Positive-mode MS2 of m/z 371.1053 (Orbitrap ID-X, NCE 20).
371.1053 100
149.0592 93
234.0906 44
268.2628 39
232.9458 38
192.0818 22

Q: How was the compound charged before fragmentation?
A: [M+H]+
Q: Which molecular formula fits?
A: C19H18N2O4S
Q: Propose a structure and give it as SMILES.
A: CCC(=O)NS(=O)(=O)c1ccc(-c2c(-c3ccccc3)noc2C)cc1
Q: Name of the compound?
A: Parecoxib
